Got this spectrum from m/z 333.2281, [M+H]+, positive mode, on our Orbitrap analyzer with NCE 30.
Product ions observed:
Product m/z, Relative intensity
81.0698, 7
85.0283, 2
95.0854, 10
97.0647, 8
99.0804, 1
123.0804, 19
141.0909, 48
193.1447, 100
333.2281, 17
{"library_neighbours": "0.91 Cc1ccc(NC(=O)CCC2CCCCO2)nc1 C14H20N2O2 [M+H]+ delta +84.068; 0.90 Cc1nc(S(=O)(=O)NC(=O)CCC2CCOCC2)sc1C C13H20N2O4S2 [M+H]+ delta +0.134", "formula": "C18H28N4O2", "fragments": "193.1447 C10H17N4+, 141.0909 C8H13O2+, 123.0804 C8H11O+, 97.0647 C6H9O+, 95.0854 C7H11+, 81.0698 C6H9+", "smiles": "O=C(CCC1CCCCO1)N1CCN(c2cc(C3CC3)[nH]n2)CC1"}
